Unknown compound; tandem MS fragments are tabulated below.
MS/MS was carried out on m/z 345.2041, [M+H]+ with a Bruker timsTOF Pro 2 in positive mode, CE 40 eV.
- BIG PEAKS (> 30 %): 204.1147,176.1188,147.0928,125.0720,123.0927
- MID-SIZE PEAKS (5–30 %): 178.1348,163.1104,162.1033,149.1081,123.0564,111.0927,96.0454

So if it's [M+H]+, the molecule itself is 345.2041 - 1.0073 = 344.1968 Da.
38 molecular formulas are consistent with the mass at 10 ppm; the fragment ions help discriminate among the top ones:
C14H25FN6O3 -1.1 ppm, 91%
C17H24N6O2 +2.2 ppm, 100%
C15H29N4O3P -2.6 ppm, 91%
C16H28N2O6 +6.1 ppm, 70%
C14H28N6O2S -7.6 ppm, 91%
Top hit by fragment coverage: C17H24N6O2 [+2.2 ppm, RDBE 9]
Key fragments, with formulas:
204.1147 C11H14N3O+, loss of C6H11N3O
176.1188 C10H14N3+, loss of C7H11N3O2
162.1033 C9H12N3+, loss of C8H13N3O2
147.0928 C9H11N2+, loss of C8H14N4O2
125.0720 C6H9N2O+, loss of C11H16N4O
123.0927 C7H11N2+, loss of C10H14N4O2
123.0564 C6H7N2O+, loss of C11H18N4O
111.0927 C6H11N2+, loss of C11H14N4O2
96.0454 C5H6NO+, loss of C12H19N5O
Which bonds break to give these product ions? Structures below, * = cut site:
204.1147 *C1CC(=O)N(C)C1c1c(C)nn(C)c1C
125.0720 *Cc1nc(C2CC2)no1
123.0927 *C(*)c1c(C)nn(C)c1C
123.0564 *Cc1nc(C2CC2)no1
ID: Cc1nn(C)c(C)c1C1C(NCc2nc(C3CC3)no2)CC(=O)N1C  FORMULA: C17H24N6O2
